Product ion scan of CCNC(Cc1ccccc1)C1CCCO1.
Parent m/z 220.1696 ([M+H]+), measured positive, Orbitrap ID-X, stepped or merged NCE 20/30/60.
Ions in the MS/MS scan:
ABUNDANT (> 30 %): [91.0542	220.1701]
LESS ABUNDANT (5–30 %): [175.1122	71.0491	129.0700	157.1015]
LOW ABUNDANCE (≤ 5 %): [84.0807	105.0699	46.0652	97.0649	65.0385]
